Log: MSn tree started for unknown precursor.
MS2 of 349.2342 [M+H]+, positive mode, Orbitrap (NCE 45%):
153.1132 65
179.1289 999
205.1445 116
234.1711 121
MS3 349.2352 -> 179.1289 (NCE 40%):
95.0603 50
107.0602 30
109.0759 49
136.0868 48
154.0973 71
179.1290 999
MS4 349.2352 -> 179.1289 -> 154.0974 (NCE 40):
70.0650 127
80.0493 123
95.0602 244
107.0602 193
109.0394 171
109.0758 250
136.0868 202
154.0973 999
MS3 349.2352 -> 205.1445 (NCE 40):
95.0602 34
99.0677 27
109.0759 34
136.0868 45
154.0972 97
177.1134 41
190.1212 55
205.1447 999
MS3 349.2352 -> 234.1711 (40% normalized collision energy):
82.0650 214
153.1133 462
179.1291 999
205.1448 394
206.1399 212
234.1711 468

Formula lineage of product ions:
C17H29N6O2+ -(C8H14N2O2)-> C9H15N4+
C17H29N6O2+ -(C6H12N2O2)-> C11H17N4+
C17H29N6O2+ -(C5H9NO2)-> C12H20N5+
1. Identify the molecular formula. C17H28N6O2
2. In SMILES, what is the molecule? Cc1cc(N(C)C)nc(N2CCN(CC(=O)N3CCOCC3)CC2)n1
3. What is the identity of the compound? 2-{4-[4-(dimethylamino)-6-methylpyrimidin-2-yl]piperazin-1-yl}-1-(morpholin-4-yl)ethan-1-one
